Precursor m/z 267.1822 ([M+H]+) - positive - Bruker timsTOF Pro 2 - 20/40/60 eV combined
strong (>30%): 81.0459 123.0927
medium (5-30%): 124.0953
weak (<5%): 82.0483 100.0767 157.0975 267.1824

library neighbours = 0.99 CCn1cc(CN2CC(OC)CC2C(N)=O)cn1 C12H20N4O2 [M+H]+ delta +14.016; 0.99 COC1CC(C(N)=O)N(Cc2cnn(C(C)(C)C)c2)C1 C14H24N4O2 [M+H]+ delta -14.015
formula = C13H22N4O2
fragments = 123.0927 C7H11N2+, 81.0459 C4H5N2+
smiles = COC1CC(C(N)=O)N(Cc2cnn(C(C)C)c2)C1
